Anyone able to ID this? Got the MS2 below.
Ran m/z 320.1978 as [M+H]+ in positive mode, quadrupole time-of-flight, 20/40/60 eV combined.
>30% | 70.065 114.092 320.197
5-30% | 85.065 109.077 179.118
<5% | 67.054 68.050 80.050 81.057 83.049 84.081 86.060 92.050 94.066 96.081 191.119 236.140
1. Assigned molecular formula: C17H25N3O3
2. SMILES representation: CC(C)C(=O)Nc1ccc(NC(=O)CNCC2CCCO2)cc1
